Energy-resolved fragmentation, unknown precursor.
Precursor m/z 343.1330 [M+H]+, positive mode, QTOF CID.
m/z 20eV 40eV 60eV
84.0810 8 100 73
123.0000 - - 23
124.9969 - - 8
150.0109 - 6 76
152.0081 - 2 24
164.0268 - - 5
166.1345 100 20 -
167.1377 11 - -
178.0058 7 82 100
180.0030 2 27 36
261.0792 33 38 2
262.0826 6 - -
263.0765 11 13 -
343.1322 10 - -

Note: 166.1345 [C9H16N3+] is the top peak at low CE, replaced by 178.0058 [C9H5ClNO+] once the energy is high.
Fragments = 261.0792 C14H14ClN2O+, 178.0058 C9H5ClNO+, 166.1345 C9H16N3+, 150.0109 C8H5ClN+, 84.0810 C5H10N+
Formula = C18H19ClN4O
Smiles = Cc1cnn(CC2CCCN2C(=O)c2c[nH]c3cc(Cl)ccc23)c1
